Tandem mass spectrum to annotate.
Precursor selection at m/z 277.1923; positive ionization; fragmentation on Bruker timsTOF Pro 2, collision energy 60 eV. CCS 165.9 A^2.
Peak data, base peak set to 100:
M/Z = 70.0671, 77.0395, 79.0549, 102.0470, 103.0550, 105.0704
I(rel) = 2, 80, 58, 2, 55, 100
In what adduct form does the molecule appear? [M+H]+
Major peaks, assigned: 105.0704 C8H9+, 103.0550 C8H7+, 79.0549 C6H7+, 77.0395 C6H5+
How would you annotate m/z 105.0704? C8H9+
Signature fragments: 77.0395 = phenyl
Which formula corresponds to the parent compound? C16H24N2O2
What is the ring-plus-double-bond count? 6
Which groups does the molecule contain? amide, primary amine, benzene ring, piperidine
Any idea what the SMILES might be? CC1CC(N)CCN1C(=O)COCCc1ccccc1
